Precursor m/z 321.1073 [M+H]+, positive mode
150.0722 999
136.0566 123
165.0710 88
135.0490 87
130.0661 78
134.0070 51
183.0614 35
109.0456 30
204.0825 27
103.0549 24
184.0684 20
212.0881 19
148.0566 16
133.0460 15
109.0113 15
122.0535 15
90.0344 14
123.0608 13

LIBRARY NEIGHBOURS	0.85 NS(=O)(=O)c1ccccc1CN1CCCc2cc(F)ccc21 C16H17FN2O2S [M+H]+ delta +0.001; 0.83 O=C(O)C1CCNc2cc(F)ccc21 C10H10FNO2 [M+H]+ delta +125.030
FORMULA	C16H17FN2O2S
PRECURSOR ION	C16H18FN2O2S+
SMILES	NS(=O)(=O)c1ccccc1CN1CCCc2cccc(F)c21
INSTRUMENT	Bruker timsTOF Pro 2
COLLISION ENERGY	60 eV
CCS	163.1
